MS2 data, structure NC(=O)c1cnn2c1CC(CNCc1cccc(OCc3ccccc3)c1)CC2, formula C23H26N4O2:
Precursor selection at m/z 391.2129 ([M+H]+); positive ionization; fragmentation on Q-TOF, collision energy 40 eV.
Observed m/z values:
mz,Relative intensity
91.055,100
107.050,7
129.071,3
141.071,25
154.078,8
161.072,18
163.087,4
167.087,4
169.102,20
178.078,5
178.098,11
179.087,25
182.073,7
195.081,3
197.097,64
211.123,4
282.126,4
346.191,4
348.208,3
374.187,7
Ion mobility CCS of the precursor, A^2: 191.8
